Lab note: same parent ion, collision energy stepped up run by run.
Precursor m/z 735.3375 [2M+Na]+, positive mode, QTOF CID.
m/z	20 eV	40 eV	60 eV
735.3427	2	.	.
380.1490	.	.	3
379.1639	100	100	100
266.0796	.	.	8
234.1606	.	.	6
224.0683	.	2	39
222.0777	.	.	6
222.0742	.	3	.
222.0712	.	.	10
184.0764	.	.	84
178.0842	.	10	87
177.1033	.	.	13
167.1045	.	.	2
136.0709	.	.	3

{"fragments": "379.1639 C20H24N2NaO4+; 224.0683 C12H11NNaO2+; 184.0764 C12H10NO+; 178.0842 C8H13NNaO2+; 177.1033 C10H13N2O+", "formula": "C20H24N2O4", "smiles": "Cn1c(C(=O)N(CCC(=O)O)C2CCOCC2)ccc1-c1ccccc1"}
